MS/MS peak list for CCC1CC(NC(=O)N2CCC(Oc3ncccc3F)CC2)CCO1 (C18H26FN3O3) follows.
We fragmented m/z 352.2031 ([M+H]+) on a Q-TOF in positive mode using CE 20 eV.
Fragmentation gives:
239.176, 1.00
84.082, 0.78
127.087, 0.20
110.061, 0.06
352.204, 0.03
